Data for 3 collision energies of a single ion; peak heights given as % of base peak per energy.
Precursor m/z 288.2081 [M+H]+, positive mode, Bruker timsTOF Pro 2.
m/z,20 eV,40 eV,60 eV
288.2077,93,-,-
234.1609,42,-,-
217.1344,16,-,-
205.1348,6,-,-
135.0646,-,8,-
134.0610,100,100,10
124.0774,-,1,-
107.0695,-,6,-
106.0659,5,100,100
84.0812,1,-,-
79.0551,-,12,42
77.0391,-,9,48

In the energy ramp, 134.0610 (C8H8NO+) starts as the base peak and 106.0659 (C7H8N+) ends as it.
Q: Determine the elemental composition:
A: C17H25N3O
Q: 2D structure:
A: Cc1ccc(C(=O)N2CCC(NCC3CC3)CC2)c(C)n1
